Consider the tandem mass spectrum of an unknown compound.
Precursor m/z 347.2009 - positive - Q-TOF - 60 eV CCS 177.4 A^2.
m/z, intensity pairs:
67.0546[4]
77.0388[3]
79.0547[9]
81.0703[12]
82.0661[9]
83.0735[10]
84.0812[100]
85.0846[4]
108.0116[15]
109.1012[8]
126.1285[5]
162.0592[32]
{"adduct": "[M+H]+", "neutral_mass": "346.1926", "precursor_ion": "C16H31N2O4S+", "fragments": "162.0592 C6H12NO2S+, 108.0116 C2H6NO2S+, 84.0812 C5H10N+", "diagnostic_ions": "84.0812 = tetrahydropyridinium (piperidine type)", "formula": "C16H30N2O4S", "rdbe": "3", "groups": "amide, methoxy, sulfonamide, piperidine", "smiles": "CCC1(CC)C(NC(=O)C2CCCN(S(C)(=O)=O)C2)CC1OC"}
